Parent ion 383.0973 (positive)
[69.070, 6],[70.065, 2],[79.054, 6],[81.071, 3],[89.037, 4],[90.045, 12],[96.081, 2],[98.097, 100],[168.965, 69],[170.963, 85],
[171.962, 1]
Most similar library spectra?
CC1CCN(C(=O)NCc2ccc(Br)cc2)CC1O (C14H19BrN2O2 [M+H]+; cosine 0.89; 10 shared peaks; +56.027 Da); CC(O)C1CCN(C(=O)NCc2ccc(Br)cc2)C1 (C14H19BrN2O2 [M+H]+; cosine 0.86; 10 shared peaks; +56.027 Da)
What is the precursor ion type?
[M+H]+
exact_mass_neutral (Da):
382.0892
Formula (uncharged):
C17H23BrN2O3
Formula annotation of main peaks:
168.965 C7H6Br+; 98.097 C6H12N+; 90.045 C7H6+
Annotation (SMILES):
CN(CC(=O)O)C1CCCN(C(=O)Cc2ccccc2Br)CC1
Identify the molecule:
2-({1-[2-(2-bromophenyl)acetyl]azepan-4-yl}(methyl)amino)acetic acid
MS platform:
Bruker timsTOF Pro 2
Collision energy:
60 eV
Collision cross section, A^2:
173.7
